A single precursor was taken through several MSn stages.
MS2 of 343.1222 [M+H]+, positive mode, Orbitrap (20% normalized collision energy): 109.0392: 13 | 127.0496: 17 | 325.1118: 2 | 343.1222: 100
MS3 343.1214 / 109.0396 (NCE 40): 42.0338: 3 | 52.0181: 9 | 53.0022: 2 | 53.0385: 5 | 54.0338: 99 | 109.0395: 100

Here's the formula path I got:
C17H19N4O2S+, minus C12H14N2OS gives C5H5N2O+
- Give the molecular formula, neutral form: C17H18N4O2S
- Proposed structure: s1cc(-c2ccc(OCCC)cc2)nc1NC(=O)c1ccn(C)n1
